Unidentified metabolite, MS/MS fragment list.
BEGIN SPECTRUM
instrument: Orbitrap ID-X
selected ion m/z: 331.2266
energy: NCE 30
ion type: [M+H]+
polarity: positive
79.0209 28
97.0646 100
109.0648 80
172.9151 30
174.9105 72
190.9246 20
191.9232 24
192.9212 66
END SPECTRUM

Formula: C21H30O3
Smiles: CC(=O)C1(O)CCC2C3CCC4=CC(=O)CCC4(C)C3CCC21C
Name: hydroxyprogesterone
